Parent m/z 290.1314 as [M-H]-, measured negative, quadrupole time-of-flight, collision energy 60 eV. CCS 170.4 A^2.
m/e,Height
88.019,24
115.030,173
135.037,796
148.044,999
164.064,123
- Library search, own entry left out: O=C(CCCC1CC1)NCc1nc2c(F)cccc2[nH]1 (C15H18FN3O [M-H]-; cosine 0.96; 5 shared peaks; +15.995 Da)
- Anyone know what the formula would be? C15H18FN3O2
- Major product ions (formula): 164.064 C8H7FN3-, 148.044 C8H5FN2-, 135.037 C7H4FN2-, 115.030 C7H3N2-
- Can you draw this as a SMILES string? CC(O)(C(=O)NCc1nc2cc(F)ccc2[nH]1)C1CCC1
